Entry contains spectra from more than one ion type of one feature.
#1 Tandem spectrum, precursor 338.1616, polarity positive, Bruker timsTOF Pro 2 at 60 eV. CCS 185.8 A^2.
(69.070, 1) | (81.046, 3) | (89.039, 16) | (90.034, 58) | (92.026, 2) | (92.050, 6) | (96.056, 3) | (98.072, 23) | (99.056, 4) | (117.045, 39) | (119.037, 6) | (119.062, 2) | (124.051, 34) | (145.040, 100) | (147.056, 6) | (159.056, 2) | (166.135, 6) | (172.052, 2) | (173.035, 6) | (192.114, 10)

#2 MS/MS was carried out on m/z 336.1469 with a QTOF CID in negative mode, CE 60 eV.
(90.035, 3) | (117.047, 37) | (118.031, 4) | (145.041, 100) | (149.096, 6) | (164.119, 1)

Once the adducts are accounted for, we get 337.1543 from 338.1616 as [M+H]+, 337.1542 from 336.1469 as [M-H]-.
formula	C18H19N5O2
fragments	from the [M-H]- precursor, 145.041 C8H5N2O-; 117.047 C7H5N2-; 90.035 C6H4N-
smiles	Cn1nc(C2CCCC2)cc1NC(=O)c1n[nH]c2ccccc2c1=O
